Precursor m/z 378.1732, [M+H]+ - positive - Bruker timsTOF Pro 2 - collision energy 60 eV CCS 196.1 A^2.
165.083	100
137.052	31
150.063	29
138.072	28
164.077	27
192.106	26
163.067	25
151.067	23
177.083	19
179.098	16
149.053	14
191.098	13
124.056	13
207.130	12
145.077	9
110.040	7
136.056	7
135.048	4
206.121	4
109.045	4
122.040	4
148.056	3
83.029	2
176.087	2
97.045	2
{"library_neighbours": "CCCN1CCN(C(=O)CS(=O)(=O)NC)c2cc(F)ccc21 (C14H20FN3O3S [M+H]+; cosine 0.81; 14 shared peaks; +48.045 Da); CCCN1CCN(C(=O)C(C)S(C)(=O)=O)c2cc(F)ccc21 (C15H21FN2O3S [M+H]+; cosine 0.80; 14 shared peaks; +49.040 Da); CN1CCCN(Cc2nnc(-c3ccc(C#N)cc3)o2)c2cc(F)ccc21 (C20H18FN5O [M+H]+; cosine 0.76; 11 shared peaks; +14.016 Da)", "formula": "C21H20FN5O", "precursor_ion": "C21H21FN5O+", "fragments": "192.106 C11H13FN2+, 165.083 C9H10FN2+, 164.077 C9H9FN2+, 163.067 C9H8FN2+, 138.072 C8H9FN+", "groups": "aniline nitrogen; nitrile; benzene ring; aryl fluoride", "smiles": "c1cc(-c2nnc(CN3CCN(CCC)c4ccc(F)cc43)o2)ccc1C#N", "name": "4-{5-[(7-fluoro-4-propyl-1,2,3,4-tetrahydroquinoxalin-1-yl)methyl]-1,3,4-oxadiazol-2-yl}benzonitrile"}
